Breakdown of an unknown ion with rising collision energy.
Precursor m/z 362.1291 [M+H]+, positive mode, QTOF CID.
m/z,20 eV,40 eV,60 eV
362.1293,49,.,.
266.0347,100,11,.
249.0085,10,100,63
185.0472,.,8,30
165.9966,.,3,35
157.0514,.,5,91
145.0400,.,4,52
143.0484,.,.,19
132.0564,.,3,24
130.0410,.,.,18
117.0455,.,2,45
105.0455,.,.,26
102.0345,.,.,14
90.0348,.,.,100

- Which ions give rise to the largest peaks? 266.0347 C9H8N5O3S+, 249.0085 C9H5N4O3S+, 185.0472 C9H5N4O+, 157.0514 C8H5N4+
- Which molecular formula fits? C16H19N5O3S
- Tentative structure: CC1CCC(NC(=O)c2nc3n(n2)-c2ccccc2S(=O)(=O)N3)CC1
